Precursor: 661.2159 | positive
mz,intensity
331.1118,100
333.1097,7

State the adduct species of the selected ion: [2M+H]+
Molecular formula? C17H18N2O3S
Write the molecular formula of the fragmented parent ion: C34H37N4O6S2+
Instrument: Bruker timsTOF Pro 2
CE: 20 eV
Collision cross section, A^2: 237.4
